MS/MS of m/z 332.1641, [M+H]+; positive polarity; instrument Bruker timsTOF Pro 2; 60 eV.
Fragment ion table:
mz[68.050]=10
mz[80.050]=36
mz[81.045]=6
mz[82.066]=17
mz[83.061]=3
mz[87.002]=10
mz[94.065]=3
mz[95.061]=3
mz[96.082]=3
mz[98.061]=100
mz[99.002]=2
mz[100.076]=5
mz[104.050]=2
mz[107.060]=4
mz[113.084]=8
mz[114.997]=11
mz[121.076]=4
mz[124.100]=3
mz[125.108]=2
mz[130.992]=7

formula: C14H25N3O4S
groups: methoxy; sulfonamide; pyrrolidine; imidazole
smiles: COCC1CC(OC)CN1S(=O)(=O)c1cn(CC(C)C)cn1
